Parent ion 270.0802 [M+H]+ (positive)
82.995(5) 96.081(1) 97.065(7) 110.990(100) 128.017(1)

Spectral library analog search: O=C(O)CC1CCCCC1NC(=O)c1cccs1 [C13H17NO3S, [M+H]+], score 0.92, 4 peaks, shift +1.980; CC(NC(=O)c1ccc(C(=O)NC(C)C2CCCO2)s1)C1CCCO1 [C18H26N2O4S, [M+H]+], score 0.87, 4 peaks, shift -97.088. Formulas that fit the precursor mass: C7H10F3N5O3 (-2.4 ppm), C12H15NO4S (+2.8 ppm), C15H12ClN3 (+3.5 ppm), C8H14F2N3O3P (-4.3 ppm), C7H16ClN5O2S (+5.9 ppm); 22 CHNOPSFCl formulas within 10 ppm. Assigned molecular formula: C12H15NO4S. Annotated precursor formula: C12H16NO4S+. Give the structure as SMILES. O=C(NCC1(C(=O)O)CCOCC1)c1ccsc1. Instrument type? Bruker timsTOF Pro 2. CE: 40 eV.
